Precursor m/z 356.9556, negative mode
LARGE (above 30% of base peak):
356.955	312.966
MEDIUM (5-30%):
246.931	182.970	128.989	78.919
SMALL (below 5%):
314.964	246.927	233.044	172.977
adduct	[M-H]-
neutral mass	357.9623
formula	C12H11BrN2O4S
diagnostic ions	78.919 = bromide
rdbe	8
smiles	c1c(S(=O)(=O)Nc2ccc(C)cc2Br)c[nH]c1C(=O)O
instrument	Bruker timsTOF Pro 2
collision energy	20 eV
ccs	166.0
